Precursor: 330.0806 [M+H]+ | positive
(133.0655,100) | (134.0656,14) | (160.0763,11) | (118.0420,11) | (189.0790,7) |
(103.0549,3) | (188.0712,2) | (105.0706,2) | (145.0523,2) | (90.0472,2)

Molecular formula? C17H15NO4S. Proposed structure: COc1ccc(-c2nc(CS(=O)(=O)c3ccccc3)co2)cc1. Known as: 4-[(benzenesulfonyl)methyl]-2-(4-methoxyphenyl)-1,3-oxazole. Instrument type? Bruker timsTOF Pro 2. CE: 40 eV.
